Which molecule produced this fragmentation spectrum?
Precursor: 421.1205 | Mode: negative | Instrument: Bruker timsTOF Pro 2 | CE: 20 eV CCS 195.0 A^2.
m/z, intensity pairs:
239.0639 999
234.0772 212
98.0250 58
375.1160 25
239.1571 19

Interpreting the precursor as [M+HCOO]- gives M = 421.1205 - 44.9982, i.e. 376.1223 Da.
129 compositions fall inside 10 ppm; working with C19H18F2N2O4 (-3.1 ppm; RDBE 11).
Here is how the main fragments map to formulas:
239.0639 C11H9F2N2O2-, loss of C9H10O4
234.0772 C12H12NO4-, loss of C8H7F2NO2
98.0250 C4H4NO2-, loss of C16H15F2NO4
Parts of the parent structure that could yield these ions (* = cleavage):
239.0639 *NC(=O)C1CC(=O)N(c2cc(F)cc(F)c2)C1
234.0772 *C(=O)CC(*)C(=O)NCc1ccc(O)c(OC)c1
Answer: C19H18F2N2O4, COc1cc(CNC(=O)C2CC(=O)N(c3cc(F)cc(F)c3)C2)ccc1O
